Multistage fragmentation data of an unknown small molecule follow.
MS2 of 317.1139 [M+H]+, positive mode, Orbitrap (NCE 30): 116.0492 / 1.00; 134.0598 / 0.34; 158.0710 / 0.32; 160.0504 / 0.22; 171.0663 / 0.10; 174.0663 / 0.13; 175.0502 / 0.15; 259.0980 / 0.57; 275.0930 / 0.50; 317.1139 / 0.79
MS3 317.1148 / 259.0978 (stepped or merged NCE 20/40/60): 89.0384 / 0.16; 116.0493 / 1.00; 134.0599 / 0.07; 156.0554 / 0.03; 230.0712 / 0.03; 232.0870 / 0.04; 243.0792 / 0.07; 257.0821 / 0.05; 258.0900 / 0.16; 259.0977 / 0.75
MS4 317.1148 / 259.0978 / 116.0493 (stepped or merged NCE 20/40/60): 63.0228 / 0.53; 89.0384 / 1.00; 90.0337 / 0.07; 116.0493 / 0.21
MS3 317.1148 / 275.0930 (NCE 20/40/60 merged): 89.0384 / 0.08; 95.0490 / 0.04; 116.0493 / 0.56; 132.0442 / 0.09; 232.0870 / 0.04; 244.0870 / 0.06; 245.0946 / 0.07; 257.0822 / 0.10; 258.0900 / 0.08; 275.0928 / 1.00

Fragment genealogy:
C17H13N6O+, minus CH2N2O gives C16H11N4+, minus C8H5N3 gives C8H6N+
C17H13N6O+, minus CH2N2 gives C16H11N4O+
Q: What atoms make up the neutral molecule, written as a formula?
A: C17H12N6O
Q: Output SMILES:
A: N#Cc1ccccc1Cn1c(-c2nonc2N)nc2ccccc21
